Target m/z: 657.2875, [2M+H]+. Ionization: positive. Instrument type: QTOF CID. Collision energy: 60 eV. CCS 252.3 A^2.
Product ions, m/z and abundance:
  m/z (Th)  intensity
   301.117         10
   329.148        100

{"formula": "C16H19F3N2O2", "precursor_ion": "C32H39F6N4O4+", "groups": "amide; pyridine; piperidine; trifluoromethyl", "smiles": "Cc1cc(C(=O)N2CCC(C(F)(F)F)C3(CCC3)C2)cc(O)n1"}
